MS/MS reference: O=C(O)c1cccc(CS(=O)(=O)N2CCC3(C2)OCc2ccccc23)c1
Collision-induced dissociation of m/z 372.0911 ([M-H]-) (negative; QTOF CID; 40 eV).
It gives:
63.9628	14
64.9705	6
78.9738	4
90.0476	18
91.0556	2
117.0703	2
121.0297	4
127.0552	7
134.0375	15
145.0665	7
154.0097	100
155.0173	30
170.0285	5
172.0780	5
238.0542	28
372.0917	5
CCS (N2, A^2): 183.7
